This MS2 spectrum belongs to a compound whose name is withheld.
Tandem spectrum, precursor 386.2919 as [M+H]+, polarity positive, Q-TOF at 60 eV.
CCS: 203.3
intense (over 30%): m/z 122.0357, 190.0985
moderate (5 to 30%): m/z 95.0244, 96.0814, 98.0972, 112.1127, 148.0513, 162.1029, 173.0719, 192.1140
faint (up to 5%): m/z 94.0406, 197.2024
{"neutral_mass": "385.2842", "precursor_ion": "C22H36N5O+", "fragments": "190.0985 C10H12N3O+, 122.0357 C5H4N3O+, 112.1127 C7H14N+", "formula": "C22H35N5O", "rdbe": "8", "groups": "amide; tertiary amine; piperidine; pyrimidine", "smiles": "Nc1nc(C2CCCC2)ncc1C(=O)N1CCCC(CN2CCCCCC2)C1", "name": "5-{3-[(azepan-1-yl)methyl]piperidine-1-carbonyl}-2-cyclopentylpyrimidin-4-amine"}
